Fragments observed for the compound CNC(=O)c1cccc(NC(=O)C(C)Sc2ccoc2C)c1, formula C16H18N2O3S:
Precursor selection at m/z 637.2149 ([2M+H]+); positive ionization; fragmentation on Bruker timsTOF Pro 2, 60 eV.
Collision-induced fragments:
79.0539 8
94.0649 5
120.0443 6
141.0370 71
151.0866 100
177.1044 4
205.0969 27
206.1075 7
